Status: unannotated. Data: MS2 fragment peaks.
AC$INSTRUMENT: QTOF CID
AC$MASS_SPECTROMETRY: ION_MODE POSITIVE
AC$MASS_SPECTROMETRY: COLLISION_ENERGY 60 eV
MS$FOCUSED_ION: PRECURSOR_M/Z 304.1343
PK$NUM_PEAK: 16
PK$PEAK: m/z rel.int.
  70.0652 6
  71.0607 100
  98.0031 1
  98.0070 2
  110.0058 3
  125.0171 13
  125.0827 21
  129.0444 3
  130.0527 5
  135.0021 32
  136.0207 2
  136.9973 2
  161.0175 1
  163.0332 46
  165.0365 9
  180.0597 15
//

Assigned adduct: [M+H]+. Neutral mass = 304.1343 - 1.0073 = 303.1270 Da.
Of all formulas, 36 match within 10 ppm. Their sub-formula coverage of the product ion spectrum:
C13H17N7S +1.3 ppm, 99%
C10H18FN7OS -2.4 ppm, 97%
C10H15F2N7O2 +4.9 ppm, 97%
Result: C13H17N7S (+1.3 ppm, RDBE 9). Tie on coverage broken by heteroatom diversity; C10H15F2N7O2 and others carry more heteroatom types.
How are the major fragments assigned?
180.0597 C8H10N3S+, loss of C5H8N4
165.0365 C7H7N3S+, loss of C6H11N4
163.0332 C8H7N2S+, loss of C5H11N5
135.0021 C6H3N2S+, loss of C7H15N5
125.0827 C5H9N4+, loss of C8H9N3S
Possible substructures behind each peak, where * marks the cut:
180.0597 *Nc1nc(CC)nc2sccc12
163.0332 *c1nc(CC)nc2sccc12
135.0021 *c1nc(*)c2ccsc2n1
125.0827 *Cc1nnc(N(C)C)[nH]1
Identified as 5-[({2-ethylthieno[2,3-d]pyrimidin-4-yl}amino)methyl]-N,N-dimethyl-4H-1,2,4-triazol-3-amine (C13H17N7S); SMILES: CCc1nc(NCc2nnc(N(C)C)[nH]2)c2ccsc2n1
